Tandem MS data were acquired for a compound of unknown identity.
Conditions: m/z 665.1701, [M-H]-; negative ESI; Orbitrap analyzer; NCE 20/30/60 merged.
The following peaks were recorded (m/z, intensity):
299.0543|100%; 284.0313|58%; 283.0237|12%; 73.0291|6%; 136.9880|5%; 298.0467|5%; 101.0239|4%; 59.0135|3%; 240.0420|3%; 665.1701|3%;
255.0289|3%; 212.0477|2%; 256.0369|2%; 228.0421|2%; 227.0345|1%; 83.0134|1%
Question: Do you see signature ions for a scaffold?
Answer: 59.0135 = acetate or sugar cross-ring ion
Question: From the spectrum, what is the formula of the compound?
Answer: C30H34O17
Question: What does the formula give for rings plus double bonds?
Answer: 14
Question: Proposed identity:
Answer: 7-[2-O-(6-O-Acetyl-beta-D-allopyranosyl)-beta-D-glucopyranosyloxy]-5,8-dihydroxy-4'-methoxyflavone
Question: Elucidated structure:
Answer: COc1ccc(-c2cc(=O)c3c(O)cc(OC4OC(CO)C(O)C(O)C4OC4OC(COC(C)=O)C(O)C(O)C4O)c(O)c3o2)cc1
